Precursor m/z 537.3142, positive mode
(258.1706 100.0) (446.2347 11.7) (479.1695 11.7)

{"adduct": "[2M+Na]+", "formula": "C13H23NO4", "instrument": "Bruker timsTOF Pro 2", "collision_energy": "20 eV", "ccs": "213.2"}
